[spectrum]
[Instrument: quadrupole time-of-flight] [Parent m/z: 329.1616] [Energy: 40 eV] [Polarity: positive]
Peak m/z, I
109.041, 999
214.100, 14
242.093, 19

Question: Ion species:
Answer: [M+H]+
Question: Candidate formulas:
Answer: C17H20N4O3 (+2.4 ppm), C13H25FO8 (+3.0 ppm), C14H24ClF3N2O (+4.3 ppm), C14H26F2O4S (+7.1 ppm), C12H26F2N4S2 (-7.2 ppm); 44 CHNOPSFCl formulas within 10 ppm
Question: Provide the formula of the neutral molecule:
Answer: C17H20N4O3
Question: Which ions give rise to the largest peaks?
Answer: 109.041 C5H5N2O+
Question: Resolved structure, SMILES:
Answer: Cc1c(NC(=O)c2ccn(C)n2)cccc1C(=O)N1CCOCC1
